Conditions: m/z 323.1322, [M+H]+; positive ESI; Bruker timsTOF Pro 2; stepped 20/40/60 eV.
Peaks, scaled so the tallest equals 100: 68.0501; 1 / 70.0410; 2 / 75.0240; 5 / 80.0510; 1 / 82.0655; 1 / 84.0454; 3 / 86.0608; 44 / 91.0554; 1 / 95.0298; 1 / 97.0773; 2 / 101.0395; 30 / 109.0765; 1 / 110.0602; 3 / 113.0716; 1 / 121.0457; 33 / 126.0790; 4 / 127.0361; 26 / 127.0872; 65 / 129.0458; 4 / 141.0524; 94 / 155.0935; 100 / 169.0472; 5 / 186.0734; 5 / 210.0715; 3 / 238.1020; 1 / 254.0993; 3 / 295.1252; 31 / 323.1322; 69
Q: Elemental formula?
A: C15H16F2N4O2
Q: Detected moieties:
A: amide; benzene ring; aryl fluoride
Q: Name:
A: 3-(2,5-difluorophenyl)-N-[(3R,4S)-4-(1H-1,2,3-triazol-1-yl)oxolan-3-yl]propanamide
Q: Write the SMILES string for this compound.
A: O=C(CCc1cc(F)ccc1F)NC1COCC1n1ccnn1
